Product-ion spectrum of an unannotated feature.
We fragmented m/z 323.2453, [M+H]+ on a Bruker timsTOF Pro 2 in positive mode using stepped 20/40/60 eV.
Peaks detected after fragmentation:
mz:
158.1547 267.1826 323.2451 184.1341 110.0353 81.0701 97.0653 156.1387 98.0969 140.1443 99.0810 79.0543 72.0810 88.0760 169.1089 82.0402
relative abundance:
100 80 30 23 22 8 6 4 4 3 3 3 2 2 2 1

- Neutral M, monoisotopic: 322.2369
- The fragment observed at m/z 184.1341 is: C10H18NO2+
- In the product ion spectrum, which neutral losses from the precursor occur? C4H8 (butene) to 267.1826
- Identify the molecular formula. C17H30N4O2
- 2D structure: CCCN(CC1CCCCO1)C(=O)Nc1cnn(C(C)(C)C)c1
